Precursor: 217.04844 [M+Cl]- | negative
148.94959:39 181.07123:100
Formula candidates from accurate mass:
C6H14O6 (0.0 ppm)
What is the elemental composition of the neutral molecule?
C6H14O6
Which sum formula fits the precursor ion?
C6H14ClO6-
Which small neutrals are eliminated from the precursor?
ClH (hydrogen chloride) to 181.07123
What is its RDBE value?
0
Compound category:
Organic oxygen compounds > Organooxygen compounds > Carbohydrates and carbohydrate conjugates
NPClassifier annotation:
Carbohydrates / Saccharides
Tentative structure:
C(O)(CO)C(O)C(O)C(O)CO
What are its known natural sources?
Theonella swinhoei, Aronia melanocarpa, Schefflera bodinieri, among others
Which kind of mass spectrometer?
Orbitrap ID-X
Energy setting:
20% (normalized)
